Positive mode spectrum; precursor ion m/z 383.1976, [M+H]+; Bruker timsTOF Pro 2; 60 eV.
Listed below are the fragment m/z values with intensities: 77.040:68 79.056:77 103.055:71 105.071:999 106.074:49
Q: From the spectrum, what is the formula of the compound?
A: C22H26N2O4
Q: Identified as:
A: 3-(1-{1-[(3-methylphenyl)methyl]-2-oxo-1,2-dihydropyridine-3-carbonyl}piperidin-3-yl)propanoic acid
Q: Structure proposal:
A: Cc1cccc(Cn2cccc(C(=O)N3CCCC(CCC(=O)O)C3)c2=O)c1
